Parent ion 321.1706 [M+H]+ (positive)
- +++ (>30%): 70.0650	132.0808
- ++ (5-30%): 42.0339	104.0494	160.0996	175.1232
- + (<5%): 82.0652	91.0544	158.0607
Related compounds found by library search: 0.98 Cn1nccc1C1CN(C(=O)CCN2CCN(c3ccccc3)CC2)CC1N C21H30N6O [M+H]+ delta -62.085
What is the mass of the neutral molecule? 320.1637
State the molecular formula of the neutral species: C19H20N4O
Compound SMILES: c1(-c2nnc(CN3CCN(c4ccccc4)CC3)o2)ccccc1
Instrument: Orbitrap ID-X
Energy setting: NCE 60
